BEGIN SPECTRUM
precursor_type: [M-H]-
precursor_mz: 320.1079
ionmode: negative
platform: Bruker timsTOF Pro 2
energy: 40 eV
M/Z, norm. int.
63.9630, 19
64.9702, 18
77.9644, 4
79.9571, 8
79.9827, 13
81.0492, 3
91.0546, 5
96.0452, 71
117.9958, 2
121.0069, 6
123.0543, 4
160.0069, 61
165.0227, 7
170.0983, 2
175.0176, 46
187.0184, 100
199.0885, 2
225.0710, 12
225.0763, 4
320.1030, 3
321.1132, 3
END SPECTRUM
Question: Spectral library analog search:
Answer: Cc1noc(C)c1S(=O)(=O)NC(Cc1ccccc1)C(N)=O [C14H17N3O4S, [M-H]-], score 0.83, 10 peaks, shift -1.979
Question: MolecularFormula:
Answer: C15H19N3O3S
Question: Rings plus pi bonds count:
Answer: 8
Question: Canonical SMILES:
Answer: Cc1noc(C)c1S(=O)(=O)NC1CNCC1c1ccccc1
